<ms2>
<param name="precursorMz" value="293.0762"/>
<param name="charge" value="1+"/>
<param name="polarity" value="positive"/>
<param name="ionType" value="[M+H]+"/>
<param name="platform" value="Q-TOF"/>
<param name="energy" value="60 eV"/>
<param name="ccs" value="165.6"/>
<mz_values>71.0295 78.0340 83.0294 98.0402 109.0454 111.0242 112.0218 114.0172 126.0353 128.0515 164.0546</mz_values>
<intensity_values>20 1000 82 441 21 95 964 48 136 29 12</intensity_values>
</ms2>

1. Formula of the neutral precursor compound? C14H13FN2O2S
2. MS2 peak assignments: 126.0353 C6H5FNO+, 112.0218 C5H6NS+, 111.0242 C6H4FO+, 98.0402 C5H5FN+, 83.0294 C5H4F+, 78.0340 C5H4N+
3. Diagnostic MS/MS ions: 109.0454 = fluorobenzyl
4. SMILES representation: O=C(CCSc1ccccn1)Nc1cc(F)ccc1O
